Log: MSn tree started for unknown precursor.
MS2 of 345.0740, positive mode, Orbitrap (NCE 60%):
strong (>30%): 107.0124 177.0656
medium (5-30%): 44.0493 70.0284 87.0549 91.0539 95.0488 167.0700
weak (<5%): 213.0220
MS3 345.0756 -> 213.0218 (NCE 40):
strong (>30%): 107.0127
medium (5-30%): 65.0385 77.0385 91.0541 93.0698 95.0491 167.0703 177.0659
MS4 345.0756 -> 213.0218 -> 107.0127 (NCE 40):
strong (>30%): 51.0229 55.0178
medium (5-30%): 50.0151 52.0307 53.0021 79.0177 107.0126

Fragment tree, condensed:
C13H17N2O7S+ -(C4H8N2O3)-> C9H9O4S+ -(C3H6O2S)-> C6H3O2+
ADDUCT	[M+H]+
FORMULA	C13H16N2O7S
SMILES	NC(=O)CC(NS(=O)(=O)c1ccc2c(c1)OCCCO2)C(=O)O
